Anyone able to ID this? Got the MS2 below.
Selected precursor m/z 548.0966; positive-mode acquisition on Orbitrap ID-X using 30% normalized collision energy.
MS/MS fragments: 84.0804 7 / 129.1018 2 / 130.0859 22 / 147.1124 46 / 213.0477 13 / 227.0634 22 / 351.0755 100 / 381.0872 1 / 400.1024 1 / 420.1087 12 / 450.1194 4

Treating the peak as [M+H]+ leaves a neutral of 548.0966 - 1.0073 = 547.0893 Da.
Formula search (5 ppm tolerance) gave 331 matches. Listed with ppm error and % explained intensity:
C18H19ClF5N5O7 0.0 ppm, 100%
C25H18N5O8P 0.0 ppm, 100%
C15H22ClF3N9O4PS -0.1 ppm, 100%
C17H19F5N5O8P +0.3 ppm, 100%
C23H20F2N5O5PS +0.4 ppm, 100%
Peak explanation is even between C23H20F2N5O5PS and C25H18N5O8P. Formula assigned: C23H20F2N5O5PS (+0.4 ppm, RDBE 16).
Candidate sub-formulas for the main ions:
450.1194 C23H18F2N5OS+, loss of phosphoric acid (H3O4P)
420.1087 C22H16F2N5S+, loss of CH5O5P
Compound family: Phenylpropanes
Answer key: Fosravuconazole (C23H20F2N5O5PS); SMILES CC(c1nc(-c2ccc(C#N)cc2)cs1)C(Cn1cncn1)(OCOP(=O)(O)O)c1ccc(F)cc1F
